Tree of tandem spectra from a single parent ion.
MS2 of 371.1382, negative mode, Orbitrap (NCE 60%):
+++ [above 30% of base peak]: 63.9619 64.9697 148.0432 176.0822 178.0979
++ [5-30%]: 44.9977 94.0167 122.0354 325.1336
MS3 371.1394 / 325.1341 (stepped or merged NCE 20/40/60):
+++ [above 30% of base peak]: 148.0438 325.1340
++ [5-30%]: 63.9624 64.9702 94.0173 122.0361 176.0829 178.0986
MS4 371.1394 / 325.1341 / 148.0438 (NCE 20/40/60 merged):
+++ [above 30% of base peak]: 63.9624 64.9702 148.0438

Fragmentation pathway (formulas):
C15H23N4O5S-, minus CH2O2 gives C14H21N4O3S-, minus C9H11N3O gives C5H10NO2S-
Question: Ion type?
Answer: [M+HCOO]-
Question: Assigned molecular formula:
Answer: C14H22N4O3S
Question: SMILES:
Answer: O=C(c1cn[nH]c1)N1CCC(S(=O)(=O)N2CCCCC2)CC1
